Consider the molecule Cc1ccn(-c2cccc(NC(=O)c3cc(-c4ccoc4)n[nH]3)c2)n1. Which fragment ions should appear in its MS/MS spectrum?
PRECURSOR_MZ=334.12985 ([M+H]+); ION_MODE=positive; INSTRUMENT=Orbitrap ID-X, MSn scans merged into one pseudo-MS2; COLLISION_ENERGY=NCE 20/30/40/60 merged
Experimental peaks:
- high (30-100%): 174.10255 179.04501 51.02289
- mid (5-30%): 161.03438 77.03847 132.06811 65.03848 106.06505
